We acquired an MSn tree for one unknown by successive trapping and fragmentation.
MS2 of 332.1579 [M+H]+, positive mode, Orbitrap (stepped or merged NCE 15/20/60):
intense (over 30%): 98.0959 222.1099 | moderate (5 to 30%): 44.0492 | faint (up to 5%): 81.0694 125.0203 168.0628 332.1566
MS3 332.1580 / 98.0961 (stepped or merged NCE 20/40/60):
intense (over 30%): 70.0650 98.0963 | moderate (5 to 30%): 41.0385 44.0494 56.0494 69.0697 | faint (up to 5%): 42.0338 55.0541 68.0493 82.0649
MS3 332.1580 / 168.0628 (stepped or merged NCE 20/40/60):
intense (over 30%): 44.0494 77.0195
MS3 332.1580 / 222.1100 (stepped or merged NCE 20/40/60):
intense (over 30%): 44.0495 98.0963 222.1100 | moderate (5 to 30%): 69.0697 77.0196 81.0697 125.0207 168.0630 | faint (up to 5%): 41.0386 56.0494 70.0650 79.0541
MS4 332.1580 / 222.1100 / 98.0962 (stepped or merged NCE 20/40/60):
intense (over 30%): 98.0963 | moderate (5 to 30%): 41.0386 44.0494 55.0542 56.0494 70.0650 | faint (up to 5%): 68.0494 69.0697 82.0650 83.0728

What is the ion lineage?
C15H21F3N3O2+, minus C9H9F3N2O2 gives C6H12N+
C15H21F3N3O2+, minus C9H12N2O gives C6H9F3NO+
C15H21F3N3O2+, minus C5H6N2O gives C10H15F3NO+, minus C4H3F3O gives C6H12N+
Deduce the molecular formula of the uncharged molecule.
C15H20F3N3O2
Elucidated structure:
Cc1cnc(OCC2CCCN(C(=O)CCC(F)(F)F)C2)nc1
